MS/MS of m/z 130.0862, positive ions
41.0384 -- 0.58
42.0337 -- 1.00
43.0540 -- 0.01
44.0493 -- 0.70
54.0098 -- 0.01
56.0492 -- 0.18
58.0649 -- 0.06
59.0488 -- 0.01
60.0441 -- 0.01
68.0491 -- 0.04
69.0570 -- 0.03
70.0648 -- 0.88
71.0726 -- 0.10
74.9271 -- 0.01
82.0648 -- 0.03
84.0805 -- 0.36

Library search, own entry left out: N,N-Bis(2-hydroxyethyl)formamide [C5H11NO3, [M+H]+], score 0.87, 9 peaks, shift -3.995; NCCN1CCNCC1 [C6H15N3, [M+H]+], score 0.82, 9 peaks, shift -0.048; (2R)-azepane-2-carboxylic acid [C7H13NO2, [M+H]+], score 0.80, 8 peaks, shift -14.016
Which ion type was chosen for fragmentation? [M+H]+
Which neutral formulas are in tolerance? C6H11NO2 (-0.4 ppm)
Molecular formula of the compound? C6H11NO2
Write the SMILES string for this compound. N(C)(CC(=O)O)C1CC1
Which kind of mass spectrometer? Orbitrap ID-X
Which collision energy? NCE 60%
